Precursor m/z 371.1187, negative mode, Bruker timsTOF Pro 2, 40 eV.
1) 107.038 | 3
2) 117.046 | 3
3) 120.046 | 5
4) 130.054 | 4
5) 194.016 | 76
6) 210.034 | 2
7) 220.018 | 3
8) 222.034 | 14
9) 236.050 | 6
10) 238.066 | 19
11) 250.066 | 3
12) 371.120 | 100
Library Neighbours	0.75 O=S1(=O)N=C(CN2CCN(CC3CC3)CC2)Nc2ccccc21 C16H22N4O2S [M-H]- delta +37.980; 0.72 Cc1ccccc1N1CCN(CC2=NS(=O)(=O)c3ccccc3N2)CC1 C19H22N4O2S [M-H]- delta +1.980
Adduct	[M-H]-
Candidate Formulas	C18H20N4O3S (+1.0 ppm), C18H17FN4O4 (+7.0 ppm), C14H23ClF6O2 (-8.3 ppm); 111 CHNOPSFCl formulas within 10 ppm
Formula	C18H20N4O3S
Fragments	238.066 C10H12N3O2S-, 222.034 C9H8N3O2S-, 194.016 C8H6N2O2S-, 130.054 C8H6N2-, 120.046 C7H6NO-
Smiles	O=S1(=O)NC(CN2CCN(c3ccc(O)cc3)CC2)=Nc2ccccc21
